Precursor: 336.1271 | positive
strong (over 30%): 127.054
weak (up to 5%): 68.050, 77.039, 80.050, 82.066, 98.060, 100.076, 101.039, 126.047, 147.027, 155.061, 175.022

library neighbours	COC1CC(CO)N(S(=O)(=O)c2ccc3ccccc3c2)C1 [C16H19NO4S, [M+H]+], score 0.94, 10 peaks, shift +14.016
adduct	[M+H]+
formula	C17H21NO4S
fragments	127.054 C10H7+; 126.047 C10H6+
name	(2S,4R)-4-methoxy-2-(methoxymethyl)-1-(naphthalene-2-sulfonyl)pyrrolidine
smiles	COCC1CC(OC)CN1S(=O)(=O)c1ccc2ccccc2c1
instrument	Bruker timsTOF Pro 2
collision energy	60 eV
ccs	169.8
